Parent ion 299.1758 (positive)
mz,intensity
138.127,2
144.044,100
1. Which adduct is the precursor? [M+H]+
2. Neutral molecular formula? C18H22N2O2
3. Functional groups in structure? amide, pyridine
4. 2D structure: O=C(NCC1CCOC2(CCC2)C1)c1cc2ccccn2c1
5. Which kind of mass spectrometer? Orbitrap ID-X
6. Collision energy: NCE 30
